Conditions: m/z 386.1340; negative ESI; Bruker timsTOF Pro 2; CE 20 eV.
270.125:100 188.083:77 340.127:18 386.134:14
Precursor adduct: [M+HCOO]-. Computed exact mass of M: 341.1351. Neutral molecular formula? C16H18F3N3O2. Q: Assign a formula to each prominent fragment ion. 340.127 C16H17F3N3O2-; 270.125 C15H16N3O2-; 188.083 C10H10N3O-. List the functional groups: amide, alcohol, benzene ring, piperidine, imidazole, trifluoromethyl. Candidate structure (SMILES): CC(C(=O)N1CCC(O)(C(F)(F)F)CC1)n1cnc2ccccc21.
